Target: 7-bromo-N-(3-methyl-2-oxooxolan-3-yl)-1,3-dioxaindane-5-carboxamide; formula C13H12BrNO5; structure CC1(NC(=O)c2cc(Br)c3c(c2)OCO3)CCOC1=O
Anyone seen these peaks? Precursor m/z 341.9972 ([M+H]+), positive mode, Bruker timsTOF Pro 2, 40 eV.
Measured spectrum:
strong (>30%): 198.9392 [C7H4BrO2+] 226.9346 [C8H4BrO3+]
medium (5-30%): 142.9494 [C5H4Br+]
Collision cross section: 167.4
